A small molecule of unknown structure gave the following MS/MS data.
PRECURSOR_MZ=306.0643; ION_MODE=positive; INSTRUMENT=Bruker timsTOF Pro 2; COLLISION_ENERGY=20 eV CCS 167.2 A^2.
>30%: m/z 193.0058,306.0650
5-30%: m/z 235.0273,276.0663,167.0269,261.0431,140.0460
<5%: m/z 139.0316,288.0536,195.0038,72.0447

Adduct [M+H]+ -> M = 306.0643 - 1.0073 = 305.0570 Da
Elemental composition C14H12ClN3O3 (+1.0 ppm, RDBE 10), picked from 61 formulas within 10 ppm.
The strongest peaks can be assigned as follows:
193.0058 C10H6ClO2+, loss of C4H7N3O
167.0269 C9H8ClO+, loss of C5H5N3O2
140.0460 C5H6N3O2+, loss of C9H7ClO
Fragment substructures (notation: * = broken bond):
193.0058 *C(=O)c1oc2ccc(Cl)cc2c1C
167.0269 *c1oc2ccc(Cl)cc2c1C
140.0460 *C(=O)Nc1nonc1CC
Formula C14H12ClN3O3 - structure CCc1nonc1NC(=O)c1oc2ccc(Cl)cc2c1C.
